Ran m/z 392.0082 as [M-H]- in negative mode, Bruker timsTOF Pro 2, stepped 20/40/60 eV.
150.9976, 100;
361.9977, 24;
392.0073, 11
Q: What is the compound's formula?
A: C16H16BrN3O2S
Q: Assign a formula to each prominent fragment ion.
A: 361.9977 C15H13BrN3OS-; 150.9976 C6H3N2OS-
Q: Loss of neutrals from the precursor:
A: CH2O (formaldehyde) to 361.9977
Q: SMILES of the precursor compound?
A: Cc1ccc2c(c1Br)CN(C(=O)Nc1nc3c(s1)COCC3)C2
